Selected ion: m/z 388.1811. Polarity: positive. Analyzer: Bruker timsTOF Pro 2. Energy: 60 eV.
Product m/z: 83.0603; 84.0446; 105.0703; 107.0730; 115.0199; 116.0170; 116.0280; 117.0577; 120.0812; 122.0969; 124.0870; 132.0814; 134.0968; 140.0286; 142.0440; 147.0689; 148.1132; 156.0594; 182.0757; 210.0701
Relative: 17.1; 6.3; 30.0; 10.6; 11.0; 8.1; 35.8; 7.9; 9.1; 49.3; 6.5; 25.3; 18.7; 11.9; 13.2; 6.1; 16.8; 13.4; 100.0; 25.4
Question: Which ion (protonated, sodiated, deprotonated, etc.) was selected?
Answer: [M+H]+
Question: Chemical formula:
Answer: C19H25N5O2S
Question: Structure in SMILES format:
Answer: C=CCn1c(C)nnc1SC(C)C(=O)NCC(=O)Nc1c(C)cccc1C
